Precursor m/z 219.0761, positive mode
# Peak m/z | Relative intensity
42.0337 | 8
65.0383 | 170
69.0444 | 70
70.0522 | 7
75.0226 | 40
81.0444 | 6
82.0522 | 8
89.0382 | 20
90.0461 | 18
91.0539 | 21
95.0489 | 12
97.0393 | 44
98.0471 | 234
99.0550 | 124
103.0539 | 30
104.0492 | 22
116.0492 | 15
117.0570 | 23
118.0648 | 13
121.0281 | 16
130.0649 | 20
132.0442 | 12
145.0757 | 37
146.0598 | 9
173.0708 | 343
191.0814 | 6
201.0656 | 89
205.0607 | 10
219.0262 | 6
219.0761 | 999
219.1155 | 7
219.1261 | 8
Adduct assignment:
[M+H]+
What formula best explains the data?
C11H10N2O3
Proposed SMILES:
Cn1ccnc1Oc1cccc(C(=O)O)c1
Which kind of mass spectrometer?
Orbitrap ID-X
Collision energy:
NCE 20/45/60 merged
